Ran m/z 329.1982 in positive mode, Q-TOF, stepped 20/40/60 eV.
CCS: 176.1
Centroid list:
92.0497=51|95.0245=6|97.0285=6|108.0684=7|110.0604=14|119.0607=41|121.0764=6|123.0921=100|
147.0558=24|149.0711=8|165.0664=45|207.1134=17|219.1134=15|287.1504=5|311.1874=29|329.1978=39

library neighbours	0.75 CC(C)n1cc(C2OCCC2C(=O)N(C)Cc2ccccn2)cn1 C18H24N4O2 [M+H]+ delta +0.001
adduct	[M+H]+
neutral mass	328.1899
formula	C18H24N4O2
precursor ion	C18H25N4O2+
smiles	Cc1cccnc1N(C)C(=O)C1CCOC1c1ccnn1C(C)C
